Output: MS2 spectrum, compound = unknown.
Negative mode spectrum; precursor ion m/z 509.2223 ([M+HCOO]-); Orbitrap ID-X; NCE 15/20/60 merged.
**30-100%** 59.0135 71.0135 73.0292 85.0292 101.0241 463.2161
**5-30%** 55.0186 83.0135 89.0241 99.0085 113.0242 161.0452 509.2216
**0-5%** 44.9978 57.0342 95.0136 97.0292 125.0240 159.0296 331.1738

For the [M+HCOO]- case the neutral comes to 509.2223 - 44.9982 = 464.2241 Da.
Entry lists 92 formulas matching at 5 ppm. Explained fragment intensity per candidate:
C18H36N6O4S2 +0.3 ppm, 100%
C22H37FO7S -0.7 ppm, 100%
C18H28N10O5 -0.7 ppm, 100%
C25H36O6S +1.8 ppm, 100%
C21H36O11 -3.6 ppm, 99%
Tied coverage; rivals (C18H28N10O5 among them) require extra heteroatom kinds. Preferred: C21H36O11, -3.6 ppm, RDBE 4.
So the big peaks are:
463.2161 C21H35O11-, loss of formic acid from the adduct (CH2O2)
101.0241 C4H5O3-, loss of C18H32O10
73.0292 C3H5O2-, loss of C19H32O11
71.0135 C3H3O2-, loss of C19H34O11
59.0135 C2H3O2-, loss of C20H34O11; acetate or sugar cross-ring ion
Verdict: CC1(C)C2CC(OC3OC(COC4OCC(O)(CO)C4O)C(O)C(O)C3O)C1(C)CC2O (formula C21H36O11).
